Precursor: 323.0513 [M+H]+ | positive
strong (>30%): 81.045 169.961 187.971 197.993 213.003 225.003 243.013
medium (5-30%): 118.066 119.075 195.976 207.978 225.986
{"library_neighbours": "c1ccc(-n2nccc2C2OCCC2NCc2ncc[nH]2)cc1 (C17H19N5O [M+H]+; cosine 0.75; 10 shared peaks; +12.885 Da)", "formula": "C13H15BrN4O", "fragments": "243.013 C9H12BrN2O+, 225.003 C9H10BrN2+, 213.003 C8H10BrN2+, 207.978 C9H7BrN+, 197.993 C8H9BrN+, 187.971 C6H7BrNO+, 169.961 C6H5BrN+, 81.045 C4H5N2+", "smiles": "Brc1cncc(C2OCCC2NCc2cc[nH]n2)c1", "instrument": "Bruker timsTOF Pro 2", "collision_energy": "40 eV", "ccs": "166.8"}
